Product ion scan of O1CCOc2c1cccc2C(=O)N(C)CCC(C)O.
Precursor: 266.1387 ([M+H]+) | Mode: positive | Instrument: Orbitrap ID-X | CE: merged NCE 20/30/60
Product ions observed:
S (> 30 %): 163.039 [C9H7O3+] | M (5–30 %): 44.049 [C2H6N+],79.054 [C6H7+],86.096 [C5H12N+],107.013 [C6H3O2+],107.049 [C7H7O+],248.128 [C14H18NO3+],266.138 [C14H20NO4+] | W (≤ 5 %): 95.049 [C6H7O+],121.028 [C7H5O2+],135.044 [C8H7O2+]
